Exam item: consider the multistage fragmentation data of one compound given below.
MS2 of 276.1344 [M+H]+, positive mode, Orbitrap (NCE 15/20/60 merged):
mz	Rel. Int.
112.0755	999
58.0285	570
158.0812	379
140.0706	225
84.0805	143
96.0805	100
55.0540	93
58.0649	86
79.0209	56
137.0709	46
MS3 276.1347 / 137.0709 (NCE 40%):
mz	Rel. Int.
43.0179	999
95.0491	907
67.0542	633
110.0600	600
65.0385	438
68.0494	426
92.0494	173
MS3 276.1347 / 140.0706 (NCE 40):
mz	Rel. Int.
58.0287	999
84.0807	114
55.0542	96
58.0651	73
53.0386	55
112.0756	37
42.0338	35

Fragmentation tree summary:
C14H18N3O3+, minus C7H9NO2 gives C7H9N2O+
Formula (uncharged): C14H17N3O3. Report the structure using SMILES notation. o1nc(-c2cc(C)oc2C)nc1C1(C(=O)NC)CCC1.
